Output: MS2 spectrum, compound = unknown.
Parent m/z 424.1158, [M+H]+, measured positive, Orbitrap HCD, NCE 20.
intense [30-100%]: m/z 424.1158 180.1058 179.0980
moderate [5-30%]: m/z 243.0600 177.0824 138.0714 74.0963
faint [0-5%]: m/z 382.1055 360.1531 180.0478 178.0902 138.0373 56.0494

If [M+H]+ is correct, the neutral compound is 424.1158 - 1.0073 = 423.1085 Da.
Against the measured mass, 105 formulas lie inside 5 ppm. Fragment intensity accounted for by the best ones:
C19H22FN3O3S2 -0.3 ppm, 100%
C17H24F2NO5PS +1.0 ppm, 100%
C12H22N7O6PS -1.1 ppm, 100%
C13H22ClN7O5S -1.5 ppm, 100%
C20H26NO3PS2 -1.5 ppm, 100%
Coverage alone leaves C19H22FN3O3S2 and C12H22N7O6PS tied. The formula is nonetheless C19H22FN3O3S2 (-0.3 ppm, RDBE 10).
Breaking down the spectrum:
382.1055 C17H21FN3O2S2+, loss of ketene (C2H2O)
243.0600 C10H12FN2O2S+, loss of C9H11NOS
180.0478 C9H10NOS+, loss of C10H13FN2O2S
179.0980 C10H12FN2+, loss of C9H11NO3S2
177.0824 C10H10FN2+, loss of C9H13NO3S2
138.0714 C8H9FN+, loss of C11H14N2O3S2
74.0963 C4H12N+, loss of C15H11FN2O3S2
Substructures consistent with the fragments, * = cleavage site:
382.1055 *N1CCc2sc(S(=O)(=O)N3CCN(c4ccccc4F)CC3)cc2C1
243.0600 *S(=O)(=O)N1CCN(c2ccccc2F)CC1
180.0478 *c1cc2c(s1)CCN(C(C)=O)C2
179.0980 *N1CCN(c2ccccc2F)CC1
The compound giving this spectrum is 1-(2-{[4-(2-FLUOROPHENYL)PIPERAZIN-1-YL]SULFONYL}-4H,5H,6H,7H-THIENO[3,2-C]PYRIDIN-5-YL)ETHAN-1-ONE, C19H22FN3O3S2, SMILES CC(=O)N1CCc2sc(S(=O)(=O)N3CCN(c4ccccc4F)CC3)cc2C1.
